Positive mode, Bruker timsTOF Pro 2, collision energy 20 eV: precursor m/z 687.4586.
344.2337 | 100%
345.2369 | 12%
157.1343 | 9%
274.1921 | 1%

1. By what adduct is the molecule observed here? [2M+H]+
2. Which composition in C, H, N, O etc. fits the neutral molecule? C20H29N3O2
3. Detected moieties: amide, urea, benzene ring, piperazine
4. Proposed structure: CC(C)C(=O)N1CCN(C(=O)NC2CC(C)(c3ccccc3)C2)CC1
